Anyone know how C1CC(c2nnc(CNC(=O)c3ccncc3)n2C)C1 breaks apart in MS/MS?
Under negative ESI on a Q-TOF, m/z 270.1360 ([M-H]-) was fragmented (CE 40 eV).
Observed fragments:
+++ (over 30%): 78.035, 149.082. ++ (5 to 30%): 121.051, 242.107. + (up to 5%): 108.058, 270.133.
CCS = 169.9
